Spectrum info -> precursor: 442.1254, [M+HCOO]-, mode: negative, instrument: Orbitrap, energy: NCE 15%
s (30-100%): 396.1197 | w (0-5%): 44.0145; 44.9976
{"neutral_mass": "397.1272", "precursor_ion": "C19H22F2N3O5S-", "formula": "C18H21F2N3O3S", "rdbe": "9", "groups": "lactam, sulfonamide, benzene ring, aryl fluoride", "smiles": "CC(C)CN1CCn2cc(S(=O)(=O)NCc3ccc(F)cc3F)cc2C1=O"}
